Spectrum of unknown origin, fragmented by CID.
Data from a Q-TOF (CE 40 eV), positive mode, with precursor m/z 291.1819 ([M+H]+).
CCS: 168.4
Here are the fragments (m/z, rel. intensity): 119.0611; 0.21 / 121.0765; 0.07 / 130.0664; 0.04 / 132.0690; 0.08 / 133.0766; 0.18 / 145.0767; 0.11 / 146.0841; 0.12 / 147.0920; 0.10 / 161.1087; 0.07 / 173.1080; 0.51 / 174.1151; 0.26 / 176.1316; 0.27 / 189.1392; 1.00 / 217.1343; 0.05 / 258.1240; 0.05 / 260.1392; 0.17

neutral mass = 290.1743
precursor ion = C15H23N4O2+
fragments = 260.1392 C14H18N3O2+; 189.1392 C12H17N2+; 176.1316 C11H16N2+; 174.1151 C11H14N2+; 173.1080 C11H13N2+; 146.0841 C9H10N2+; 133.0766 C8H9N2+; 119.0611 C7H7N2+
neutral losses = CH5N (methylamine) to 260.1392
formula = C15H22N4O2
rdbe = 7
groups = amide; aniline nitrogen; urea; benzene ring; piperidine
smiles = CNC(=O)NC(=O)CNc1ccccc1N1CCCCC1
name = 3-methyl-1-(2-{[2-(piperidin-1-yl)phenyl]amino}acetyl)urea
